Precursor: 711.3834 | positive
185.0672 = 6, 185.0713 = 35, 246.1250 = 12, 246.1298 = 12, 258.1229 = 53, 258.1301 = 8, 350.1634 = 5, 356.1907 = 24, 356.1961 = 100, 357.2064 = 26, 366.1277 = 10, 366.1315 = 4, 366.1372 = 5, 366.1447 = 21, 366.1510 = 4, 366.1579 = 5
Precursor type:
[2M+H]+
Which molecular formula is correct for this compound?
C20H25N3O3
Major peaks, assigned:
356.1961 C20H26N3O3+, 258.1229 C14H16N3O2+, 185.0713 C11H9N2O+
Translate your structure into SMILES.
Cc1cc(C(=O)N2CCOC3(CCOCC3)CC2)ccc1-n1cccn1
Which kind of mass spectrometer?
Bruker timsTOF Pro 2
Collision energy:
40 eV
Collision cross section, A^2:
271.8
